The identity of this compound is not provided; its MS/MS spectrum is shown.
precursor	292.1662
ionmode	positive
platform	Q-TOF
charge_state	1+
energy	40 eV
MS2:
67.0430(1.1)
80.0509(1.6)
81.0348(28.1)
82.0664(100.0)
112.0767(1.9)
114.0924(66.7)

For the [M+H]+ case the neutral comes to 292.1662 - 1.0073 = 291.1589 Da.
Neutral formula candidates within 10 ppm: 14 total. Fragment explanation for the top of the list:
C8H21N9OS -0.2 ppm, 100%
C12H22FN3O4 -1.8 ppm, 100%
C15H21N3O3 +2.2 ppm, 100%
Candidate C15H21N3O3 preferred (+2.2 ppm, RDBE 7); candidates such as C8H21N9OS achieve the same coverage only with more heteroatom kinds.
Which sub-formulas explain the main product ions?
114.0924 C6H12NO+, loss of C9H10N2O2
82.0664 C5H8N+, loss of C10H14N2O3
81.0348 C5H5O+, loss of C10H17N3O2
Everything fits COC1CC(C(=O)N(CCC#N)Cc2ccco2)N(C)C1, a C15H21N3O3 molecule.
